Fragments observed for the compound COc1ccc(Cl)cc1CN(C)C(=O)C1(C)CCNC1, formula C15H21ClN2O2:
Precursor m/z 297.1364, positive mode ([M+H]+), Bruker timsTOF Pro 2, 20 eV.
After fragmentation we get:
84.0822:85 112.0765:96 125.0165:42 141.1029:57 155.0264:999 186.0689:178 266.0945:21 297.1369:875
CCS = 171.4
